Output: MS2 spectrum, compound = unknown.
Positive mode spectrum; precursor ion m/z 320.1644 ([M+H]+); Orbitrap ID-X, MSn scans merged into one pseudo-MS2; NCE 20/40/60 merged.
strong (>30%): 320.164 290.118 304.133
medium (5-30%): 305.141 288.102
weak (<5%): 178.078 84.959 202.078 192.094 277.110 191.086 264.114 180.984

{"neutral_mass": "319.1572", "precursor_ion": "C21H22NO2+", "fragments": "305.141 C20H19NO2+, 304.133 C20H18NO2+, 290.118 C19H16NO2+", "neutral_losses": "CH3 (a methyl radical) to 305.141", "formula": "C21H21NO2", "rdbe": "12", "class": "Benzenoids / Phenanthrenes and derivatives", "groups": "benzene ring, furan", "smiles": "Cc1nc2c(o1)c1c3c(ccc1c1occ(C)c21)C(C)(C)CCC3", "name": "Neosalvianen", "main_genus": "Salvia"}
